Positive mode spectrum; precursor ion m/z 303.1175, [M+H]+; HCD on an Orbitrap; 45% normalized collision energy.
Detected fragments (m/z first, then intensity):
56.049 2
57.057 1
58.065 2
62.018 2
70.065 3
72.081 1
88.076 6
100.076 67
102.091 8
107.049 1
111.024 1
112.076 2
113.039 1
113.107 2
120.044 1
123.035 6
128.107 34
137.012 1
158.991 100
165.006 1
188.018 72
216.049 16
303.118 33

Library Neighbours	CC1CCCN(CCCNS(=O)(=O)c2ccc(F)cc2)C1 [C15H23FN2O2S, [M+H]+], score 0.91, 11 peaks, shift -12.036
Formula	C13H19FN2O3S
Fragments	216.049 C9H11FNO2S+; 188.018 C7H7FNO2S+; 158.991 C6H4FO2S+; 128.107 C7H14NO+; 100.076 C5H10NO+
Neutral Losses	C4H9NO (morpholine) to 216.049
Diagnostic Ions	100.076 = methylene-morpholinium
Rdbe	5
Smiles	O=S(=O)(NCCCN1CCOCC1)c1ccccc1F
